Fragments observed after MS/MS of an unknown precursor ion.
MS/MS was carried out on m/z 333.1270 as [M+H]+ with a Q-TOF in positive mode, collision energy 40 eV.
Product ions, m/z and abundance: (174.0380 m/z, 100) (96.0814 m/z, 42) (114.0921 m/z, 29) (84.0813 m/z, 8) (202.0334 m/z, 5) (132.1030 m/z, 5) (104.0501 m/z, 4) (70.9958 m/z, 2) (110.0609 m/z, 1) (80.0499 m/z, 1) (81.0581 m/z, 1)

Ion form [M+H]+; neutral M computed as 333.1270 - 1.0073 = 332.1197.
Formula: C17H20N2O3S, +0.8 ppm, RDBE 9 (one of 71 candidates at 10 ppm).
The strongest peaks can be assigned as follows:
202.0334 C11H8NOS+, loss of C6H13NO2
174.0380 C10H8NS+, loss of C7H13NO3
114.0921 C6H12NO+, loss of C11H9NO2S
96.0814 C6H10N+, loss of C11H11NO3S
84.0813 C5H10N+, loss of C12H11NO3S; tetrahydropyridinium (piperidine type)
Bond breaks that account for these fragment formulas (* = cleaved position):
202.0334 *C(=O)Cc1csc(-c2ccccc2)n1
174.0380 *Cc1csc(-c2ccccc2)n1
This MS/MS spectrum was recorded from O=C(Cc1csc(-c2ccccc2)n1)N1CCCC(O)(CO)C1, which has the formula C17H20N2O3S.
